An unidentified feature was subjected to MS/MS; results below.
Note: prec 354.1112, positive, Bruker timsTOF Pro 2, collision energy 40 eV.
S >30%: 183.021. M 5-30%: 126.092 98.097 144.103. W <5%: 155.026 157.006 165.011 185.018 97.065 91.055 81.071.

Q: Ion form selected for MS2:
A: [M+H]+
Q: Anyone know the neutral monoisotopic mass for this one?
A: 353.1030
Q: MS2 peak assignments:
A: 183.021 C9H8ClO2+; 126.092 C7H12NO+; 98.097 C6H12N+
Q: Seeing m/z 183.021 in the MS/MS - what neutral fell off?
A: C8H13NO3
Q: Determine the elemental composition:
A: C17H20ClNO5
Q: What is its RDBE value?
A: 8
Q: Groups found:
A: carboxylic acid, amide, benzene ring, piperidine, aryl chloride
Q: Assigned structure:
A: O=C(Cc1cc(Cl)c2c(c1)OCCO2)N1CC(C(=O)O)CCC1C
